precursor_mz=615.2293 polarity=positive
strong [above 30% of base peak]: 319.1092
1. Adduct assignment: [2M+Na]+
2. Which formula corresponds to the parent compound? C14H20N2O3S
3. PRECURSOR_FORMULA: C28H40N4NaO6S2+
4. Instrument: Bruker timsTOF Pro 2
5. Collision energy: 20 eV
6. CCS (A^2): 236.3
